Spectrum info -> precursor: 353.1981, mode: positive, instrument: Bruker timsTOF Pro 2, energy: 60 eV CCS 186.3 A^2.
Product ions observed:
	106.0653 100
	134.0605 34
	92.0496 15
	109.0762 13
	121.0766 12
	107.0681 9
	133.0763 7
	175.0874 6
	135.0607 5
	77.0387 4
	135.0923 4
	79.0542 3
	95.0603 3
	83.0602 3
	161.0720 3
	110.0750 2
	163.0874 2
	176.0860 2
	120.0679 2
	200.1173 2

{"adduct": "[M+H]+", "fragments": "175.0874 C10H11N2O+, 134.0605 C8H8NO+, 133.0763 C8H9N2+, 121.0766 C7H9N2+, 109.0762 C6H9N2+, 106.0653 C7H8N+, 92.0496 C6H6N+, 77.0387 C6H5+", "formula": "C20H24N4O2", "rdbe": "11", "groups": "amide; tertiary amine; benzene ring; pyridine; piperidine", "name": "1-[(4-carbamoylphenyl)methyl]-N-(3-methylpyridin-2-yl)piperidine-3-carboxamide", "smiles": "Cc1cccnc1NC(=O)C1CCCN(Cc2ccc(C(N)=O)cc2)C1"}
